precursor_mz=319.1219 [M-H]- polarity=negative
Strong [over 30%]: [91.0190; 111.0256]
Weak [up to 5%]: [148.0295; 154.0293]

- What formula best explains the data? C15H17FN4O3
- Anyone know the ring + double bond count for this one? 9
- Structure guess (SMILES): Cc1noc(CN2CCN(C(=O)c3c(O)cccc3F)CC2)n1
- Instrument: Bruker timsTOF Pro 2
- Energy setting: 60 eV
- Collision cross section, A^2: 178.7
